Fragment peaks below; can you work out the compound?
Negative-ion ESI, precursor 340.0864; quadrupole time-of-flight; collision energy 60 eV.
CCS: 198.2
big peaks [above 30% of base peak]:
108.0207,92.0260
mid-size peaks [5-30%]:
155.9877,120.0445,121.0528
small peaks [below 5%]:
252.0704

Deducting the [M-H]- adduct from the precursor gives 340.0864 + 1.0073 = 341.0937 Da.
77 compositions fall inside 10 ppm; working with C15H19NO6S (+1.1 ppm; RDBE 7).
Top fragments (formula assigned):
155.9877 C6H4O3S-, loss of C9H14NO3
92.0260 C6H4O-, loss of C9H14NO5S
Cleaved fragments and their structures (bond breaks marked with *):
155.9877 *Oc1ccc(S(*)(=O)=O)cc1
92.0260 *Oc1ccc(*)cc1
Answer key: 2-(4-{[(5,6-dihydro-2H-pyran-3-yl)methyl](methyl)sulfamoyl}phenoxy)acetic acid (C15H19NO6S); SMILES CN(CC1=CCCOC1)S(=O)(=O)c1ccc(OCC(=O)O)cc1
